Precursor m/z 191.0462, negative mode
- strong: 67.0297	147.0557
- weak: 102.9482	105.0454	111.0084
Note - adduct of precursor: [M-H]-. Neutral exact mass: 192.0535. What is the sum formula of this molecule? C9H8N2O3. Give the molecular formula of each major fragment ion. 147.0557 C8H7N2O-, 67.0297 C3H3N2-. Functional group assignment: carboxylic acid; furan; pyrazole. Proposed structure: O=C(O)c1ccc(Cn2cccn2)o1. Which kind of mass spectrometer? Orbitrap ID-X. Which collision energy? NCE 20.
